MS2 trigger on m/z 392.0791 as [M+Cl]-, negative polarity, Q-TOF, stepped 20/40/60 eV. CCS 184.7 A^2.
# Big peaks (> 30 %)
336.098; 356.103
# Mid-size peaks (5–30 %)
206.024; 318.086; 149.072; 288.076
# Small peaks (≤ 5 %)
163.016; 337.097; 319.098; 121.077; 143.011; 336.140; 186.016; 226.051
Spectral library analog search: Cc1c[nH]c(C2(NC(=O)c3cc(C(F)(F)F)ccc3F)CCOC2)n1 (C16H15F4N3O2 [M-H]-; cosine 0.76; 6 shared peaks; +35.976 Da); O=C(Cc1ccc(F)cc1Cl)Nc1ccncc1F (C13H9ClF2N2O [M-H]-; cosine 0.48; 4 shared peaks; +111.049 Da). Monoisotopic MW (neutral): 357.1100. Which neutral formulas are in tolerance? C16H15F4N3O2 (-1.0 ppm), C16H16ClN7O (-2.2 ppm), C13H16F5N3O3 (-4.2 ppm), C12H24ClN3O5S (-7.9 ppm); 89 CHNOPSFCl formulas within 10 ppm. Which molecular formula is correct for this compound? C16H15F4N3O2. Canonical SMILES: C1OCCC1(NC(=O)c1cccc(C(F)(F)F)c1F)c1nc(C)c[nH]1.
